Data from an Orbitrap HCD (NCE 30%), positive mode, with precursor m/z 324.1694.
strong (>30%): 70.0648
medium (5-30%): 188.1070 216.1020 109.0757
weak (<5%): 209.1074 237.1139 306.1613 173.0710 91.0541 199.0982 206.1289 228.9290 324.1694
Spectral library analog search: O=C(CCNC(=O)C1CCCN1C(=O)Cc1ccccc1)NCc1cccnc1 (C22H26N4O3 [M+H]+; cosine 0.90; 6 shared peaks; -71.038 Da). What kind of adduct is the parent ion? [M+H]+. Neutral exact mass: 323.1634. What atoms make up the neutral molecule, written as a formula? C19H21N3O2. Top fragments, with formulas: 216.1020 C13H14NO2+, 188.1070 C12H14NO+, 70.0648 C4H8N+. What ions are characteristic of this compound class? 70.0648 = pyrrolinium (proline/pyrrolidine immonium). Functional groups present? amide, benzene ring, pyridine, pyrrolidine. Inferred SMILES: Cc1cccc(NC(=O)C2CCCN2C(=O)Cc2ccccc2)n1. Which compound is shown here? N-(6-methylpyridin-2-yl)-1-(2-phenylacetyl)pyrrolidine-2-carboxamide.
